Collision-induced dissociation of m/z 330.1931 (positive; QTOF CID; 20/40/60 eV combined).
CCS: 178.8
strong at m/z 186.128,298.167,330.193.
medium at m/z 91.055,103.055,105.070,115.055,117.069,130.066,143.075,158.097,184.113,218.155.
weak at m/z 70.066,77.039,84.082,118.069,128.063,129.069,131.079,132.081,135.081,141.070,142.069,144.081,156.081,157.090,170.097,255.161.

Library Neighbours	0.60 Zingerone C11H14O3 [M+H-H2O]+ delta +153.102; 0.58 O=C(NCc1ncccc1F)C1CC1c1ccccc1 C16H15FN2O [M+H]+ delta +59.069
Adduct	[M+H]+
Neutral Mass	329.1852
Formula	C17H23N5O2
Fragments	298.167 C16H20N5O+; 186.128 C13H16N+; 184.113 C13H14N+; 117.069 C9H9+; 91.055 C7H7+
Diagnostic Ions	91.055 = benzyl/tropylium
Smiles	COC(CN1CCCC(n2cnc(C(N)=O)n2)C1)c1ccccc1
